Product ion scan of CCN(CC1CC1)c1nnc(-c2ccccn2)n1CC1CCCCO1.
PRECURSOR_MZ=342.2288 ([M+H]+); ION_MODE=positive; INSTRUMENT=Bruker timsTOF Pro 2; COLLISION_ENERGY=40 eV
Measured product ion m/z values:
<peaks>
(81.0706 | 9) "C6H9+"
(99.0810 | 6) "C6H11O+"
(162.0781 | 8)
(174.0781 | 42)
(188.0944 | 9) "C9H10N5+"
(190.1094 | 39) "C9H12N5+"
(200.0936 | 9) "C10H10N5+"
(202.1094 | 46) "C10H12N5+"
(216.1251 | 40) "C11H14N5+"
(244.1564 | 100) "C13H18N5+"
(288.1822 | 11) "C15H22N5O+"
(342.2297 | 10) "C19H28N5O+"
</peaks>
CCS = 180.6
